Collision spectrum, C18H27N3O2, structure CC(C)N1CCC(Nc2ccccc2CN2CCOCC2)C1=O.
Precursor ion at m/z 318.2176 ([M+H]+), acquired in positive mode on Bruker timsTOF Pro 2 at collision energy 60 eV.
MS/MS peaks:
strong (>30%): 132.0815 [C9H10N+] 117.0593 [C8H7N+] 144.0816 [C10H10N+]
medium (5-30%): 91.0547 [C7H7+] 115.0550 [C9H7+] 130.0664 [C9H8N+] 131.0735 [C9H9N+] 105.0705 82.0294 [C4H4NO+] 106.0664 [C7H8N+] 108.0812 [C7H10N+] 107.0736 [C7H9N+] 143.0740 [C10H9N+]
weak (<5%): 127.0547 [C10H7+] 160.0761 [C10H10NO+] 189.1036 [C11H13N2O+]
CCS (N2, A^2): 174.6
